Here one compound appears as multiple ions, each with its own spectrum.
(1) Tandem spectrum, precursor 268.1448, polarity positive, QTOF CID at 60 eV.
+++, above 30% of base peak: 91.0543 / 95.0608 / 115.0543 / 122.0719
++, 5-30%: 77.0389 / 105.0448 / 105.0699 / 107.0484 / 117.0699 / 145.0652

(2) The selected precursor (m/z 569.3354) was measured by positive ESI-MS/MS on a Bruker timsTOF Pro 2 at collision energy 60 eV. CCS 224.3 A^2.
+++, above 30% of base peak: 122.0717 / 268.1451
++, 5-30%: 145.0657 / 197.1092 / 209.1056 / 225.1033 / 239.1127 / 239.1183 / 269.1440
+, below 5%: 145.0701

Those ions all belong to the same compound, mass 284.1641 from 268.1448 as [M+H-NH3]+, 284.1641 from 569.3354 as [2M+H]+.
Composition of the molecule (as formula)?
C16H20N4O
Assigned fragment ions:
from the [2M+H]+ precursor, 268.1451 C16H18N3O+; 239.1183 C15H15N2O+; 197.1092 C13H13N2+; 145.0657 C10H9O+; 122.0717 C6H8N3+
SMILES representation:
NCc1cccc(CCC(=O)N2CCc3[nH]ncc3C2)c1
What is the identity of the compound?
3-[3-(aminomethyl)phenyl]-1-{1H,4H,5H,6H,7H-pyrazolo[4,3-c]pyridin-5-yl}propan-1-one
